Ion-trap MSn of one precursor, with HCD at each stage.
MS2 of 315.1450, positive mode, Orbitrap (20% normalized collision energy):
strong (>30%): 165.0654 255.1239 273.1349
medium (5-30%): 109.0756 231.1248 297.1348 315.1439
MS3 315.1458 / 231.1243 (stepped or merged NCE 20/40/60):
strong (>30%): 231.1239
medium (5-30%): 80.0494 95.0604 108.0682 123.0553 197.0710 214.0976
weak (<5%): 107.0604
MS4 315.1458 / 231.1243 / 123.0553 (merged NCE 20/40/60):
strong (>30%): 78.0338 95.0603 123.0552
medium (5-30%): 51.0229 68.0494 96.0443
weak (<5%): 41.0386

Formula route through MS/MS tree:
C16H19N4O3+, minus C4H4O2 gives C12H15N4O+, minus C6H8N2 gives C6H7N2O+
Adduct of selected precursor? [M+H]+. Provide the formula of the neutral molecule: C16H18N4O3. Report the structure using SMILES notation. O=C(C)Nc1ccc(Oc2ccc(NC(C)=O)c(N)c2)cc1N.
